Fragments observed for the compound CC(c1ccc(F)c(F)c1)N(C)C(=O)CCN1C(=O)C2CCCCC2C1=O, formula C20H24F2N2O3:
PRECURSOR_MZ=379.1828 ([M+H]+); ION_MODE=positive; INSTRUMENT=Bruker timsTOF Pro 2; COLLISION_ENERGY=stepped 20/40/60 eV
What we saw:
above 30% of base peak at m/z 141.0519 [C8H7F2+], 166.0871, 208.0975 [C11H14NO3+], 239.1394 [C12H19N2O3+].
5-30% at m/z 101.0394, 121.0458, 154.0874, 379.1834 [C20H25F2N2O3+].
Collision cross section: 190.9
